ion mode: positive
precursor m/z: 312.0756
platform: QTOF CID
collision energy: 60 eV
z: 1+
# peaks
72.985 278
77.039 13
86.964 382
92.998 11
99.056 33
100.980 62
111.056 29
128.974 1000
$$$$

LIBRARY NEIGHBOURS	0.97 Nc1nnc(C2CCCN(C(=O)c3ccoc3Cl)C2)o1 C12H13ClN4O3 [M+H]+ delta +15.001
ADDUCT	[M+H]+
CANDIDATE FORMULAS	C10H15ClFN3O5 (-0.3 ppm), C13H14ClN3O4 (+3.3 ppm), C11H18FNO4S2 (+7.1 ppm); 62 CHNOPSFCl formulas within 10 ppm
FORMULA	C13H14ClN3O4
FRAGMENTS	128.974 C5H2ClO2+, 100.980 C4H2ClO+, 99.056 C4H7N2O+, 72.985 C3H2Cl+
SMILES	c1(Cl)occc1C(=O)NC1COCC1Oc1cnn(C)c1
